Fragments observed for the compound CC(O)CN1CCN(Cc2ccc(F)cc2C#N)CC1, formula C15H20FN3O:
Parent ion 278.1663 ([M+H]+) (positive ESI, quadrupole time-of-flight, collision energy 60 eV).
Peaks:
strong (>30%): 99.092 107.030 134.041
medium (5-30%): 70.066 84.068 84.081 97.076 108.025
weak (<5%): 83.029 83.061
